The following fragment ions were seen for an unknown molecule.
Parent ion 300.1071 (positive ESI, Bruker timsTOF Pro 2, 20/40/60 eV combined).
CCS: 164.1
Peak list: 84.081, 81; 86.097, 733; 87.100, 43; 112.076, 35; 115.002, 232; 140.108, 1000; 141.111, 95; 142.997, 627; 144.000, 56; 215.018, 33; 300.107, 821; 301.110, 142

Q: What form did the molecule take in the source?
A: [M+H]+
Q: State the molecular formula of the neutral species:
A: C14H18FNO3S
Q: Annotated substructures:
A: amide; benzene ring; piperidine; aryl fluoride
Q: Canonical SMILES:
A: O=C(CCS(=O)(=O)c1ccccc1F)N1CCCCC1
